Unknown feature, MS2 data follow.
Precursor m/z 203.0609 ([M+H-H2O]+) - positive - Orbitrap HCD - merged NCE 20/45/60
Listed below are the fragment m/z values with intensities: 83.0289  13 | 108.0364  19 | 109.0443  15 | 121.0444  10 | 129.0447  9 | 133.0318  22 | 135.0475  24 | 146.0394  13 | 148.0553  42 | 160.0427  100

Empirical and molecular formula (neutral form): C11H9FN2O2
Substructure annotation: carboxylic acid, benzene ring, pyrazole, aryl fluoride
SMILES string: Cc1cc(F)ccc1-n1ccc(C(=O)O)n1
